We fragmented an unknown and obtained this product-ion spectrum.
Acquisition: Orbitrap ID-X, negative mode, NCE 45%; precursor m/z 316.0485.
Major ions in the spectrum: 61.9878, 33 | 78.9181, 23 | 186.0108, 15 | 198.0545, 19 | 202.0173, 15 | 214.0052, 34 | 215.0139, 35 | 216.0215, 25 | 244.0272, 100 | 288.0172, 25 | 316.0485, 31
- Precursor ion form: [M-H]-
- Formula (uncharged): C15H12ClN3O3
- Which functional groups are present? ester; benzene ring; pyrazole; pyrimidine; aryl chloride
- Annotation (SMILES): CCOC(=O)c1cnc2cc(-c3ccccc3Cl)[nH]n2c1=O
